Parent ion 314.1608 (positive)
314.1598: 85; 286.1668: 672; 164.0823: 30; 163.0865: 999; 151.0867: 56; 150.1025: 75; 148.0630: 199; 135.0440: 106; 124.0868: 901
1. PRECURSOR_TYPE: [M+H]+
2. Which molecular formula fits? C16H19N5O2
3. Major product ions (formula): 286.1668 C15H20N5O+; 163.0865 C9H11N2O+; 124.0868 C6H10N3+
4. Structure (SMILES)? COc1cc(N2CCN(c3nc(C)cc(C)n3)CC2=O)ccn1
5. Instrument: Orbitrap ID-X
6. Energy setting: 30% (normalized)
